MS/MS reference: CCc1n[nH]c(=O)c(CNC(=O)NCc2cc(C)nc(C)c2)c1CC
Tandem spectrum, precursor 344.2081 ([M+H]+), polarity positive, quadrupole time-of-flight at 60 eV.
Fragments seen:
* mz: 108.0817 | y: 34 | id: C7H10N+
* mz: 109.0773 | y: 25 | id: C6H9N2+
* mz: 120.0813 | y: 18 | id: C8H10N+
* mz: 121.0895 | y: 100 | id: C8H11N+
* mz: 135.0927 | y: 39 | id: C8H11N2+
* mz: 137.1083 | y: 49 | id: C8H13N2+
* mz: 163.0876 | y: 83 | id: C9H11N2O+
* mz: 165.1033 | y: 26 | id: C9H13N2O+
Collision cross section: 191.6
